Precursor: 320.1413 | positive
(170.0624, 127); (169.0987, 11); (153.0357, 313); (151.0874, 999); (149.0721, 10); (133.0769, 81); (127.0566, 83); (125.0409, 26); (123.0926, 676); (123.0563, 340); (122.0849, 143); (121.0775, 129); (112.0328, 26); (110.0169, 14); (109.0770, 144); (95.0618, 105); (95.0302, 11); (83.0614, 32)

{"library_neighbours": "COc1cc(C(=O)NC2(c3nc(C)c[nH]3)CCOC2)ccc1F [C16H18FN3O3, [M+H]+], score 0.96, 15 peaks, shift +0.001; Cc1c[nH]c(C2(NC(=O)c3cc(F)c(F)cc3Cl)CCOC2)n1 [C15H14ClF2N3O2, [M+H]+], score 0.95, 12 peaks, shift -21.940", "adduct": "[M+H]+", "formula": "C16H18FN3O3", "fragments": "170.0624 C8H9FNO2+; 153.0357 C8H6FO2+; 127.0566 C7H8FO+; 83.0614 C4H7N2+", "rdbe": "9", "groups": "amide; methoxy; benzene ring; imidazole; aryl fluoride", "smiles": "COc1cccc(C(=O)NC2(c3nc(C)c[nH]3)CCOC2)c1F", "instrument": "Bruker timsTOF Pro 2", "collision_energy": "40 eV", "ccs": "174.8"}
